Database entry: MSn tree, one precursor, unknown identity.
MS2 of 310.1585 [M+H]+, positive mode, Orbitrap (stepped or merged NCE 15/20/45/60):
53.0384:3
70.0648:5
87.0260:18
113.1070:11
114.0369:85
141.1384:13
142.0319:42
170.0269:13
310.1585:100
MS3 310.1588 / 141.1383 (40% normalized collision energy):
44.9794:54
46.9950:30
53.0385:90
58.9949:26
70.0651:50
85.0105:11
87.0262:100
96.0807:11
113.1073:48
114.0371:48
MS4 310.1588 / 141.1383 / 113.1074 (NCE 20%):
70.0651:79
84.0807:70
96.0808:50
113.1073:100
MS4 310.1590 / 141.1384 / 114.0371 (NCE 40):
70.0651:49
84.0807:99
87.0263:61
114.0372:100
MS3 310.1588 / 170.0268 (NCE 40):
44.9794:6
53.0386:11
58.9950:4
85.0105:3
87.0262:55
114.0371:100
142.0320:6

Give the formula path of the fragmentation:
C15H24N3O2S+, minus C7H7NO2S gives C8H17N2+, minus C2H4 gives C6H13N2+
C15H24N3O2S+, minus C8H16N2 gives C7H8NO2S+
Q: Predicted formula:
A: C15H23N3O2S
Q: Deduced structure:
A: Cc1sc(=O)n(CC(=O)N2CCC(N3CCCC3)C2)c1C
